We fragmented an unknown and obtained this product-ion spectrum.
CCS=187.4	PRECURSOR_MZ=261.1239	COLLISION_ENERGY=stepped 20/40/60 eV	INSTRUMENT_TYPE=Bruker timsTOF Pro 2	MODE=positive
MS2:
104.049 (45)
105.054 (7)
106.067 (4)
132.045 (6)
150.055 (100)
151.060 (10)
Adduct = [M+H]+
Formula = C14H16N2O3
Groups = carboxylic acid, amide, pyridine
Smiles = O=C(NC(Cc1ccncc1)C(=O)O)C1CC=CC1
